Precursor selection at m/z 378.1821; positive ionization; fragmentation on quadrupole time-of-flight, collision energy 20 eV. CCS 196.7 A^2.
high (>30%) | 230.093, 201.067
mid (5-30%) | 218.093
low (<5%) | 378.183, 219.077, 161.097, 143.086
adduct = [M+H]+
formula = C22H23N3O3
fragments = 230.093 C12H12N3O2+, 218.093 C11H12N3O2+, 201.067 C11H9N2O2+
smiles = COc1cccc(-c2cc(C(=O)NCC3CCOC3c3ccccc3)[nH]n2)c1
name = 3-(3-methoxyphenyl)-N-{[(2R,3S)-2-phenyloxolan-3-yl]methyl}-1H-pyrazole-5-carboxamide
